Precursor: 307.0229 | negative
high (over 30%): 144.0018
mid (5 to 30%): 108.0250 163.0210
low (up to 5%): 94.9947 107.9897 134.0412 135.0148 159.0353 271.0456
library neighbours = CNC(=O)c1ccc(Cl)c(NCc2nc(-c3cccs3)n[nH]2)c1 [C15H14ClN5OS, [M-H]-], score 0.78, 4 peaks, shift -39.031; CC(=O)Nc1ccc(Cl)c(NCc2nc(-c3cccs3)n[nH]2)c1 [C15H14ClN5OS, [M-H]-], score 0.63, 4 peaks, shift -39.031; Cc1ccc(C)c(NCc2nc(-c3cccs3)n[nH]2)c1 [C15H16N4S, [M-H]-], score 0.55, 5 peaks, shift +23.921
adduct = [M-H]-
formula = C13H10ClFN4S
fragments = 144.0018 C6H4ClFN-, 108.0250 C6H3FN-
smiles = Fc1ccc(NCc2nc(-c3cccs3)n[nH]2)c(Cl)c1
instrument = Bruker timsTOF Pro 2
collision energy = 40 eV
ccs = 246.0
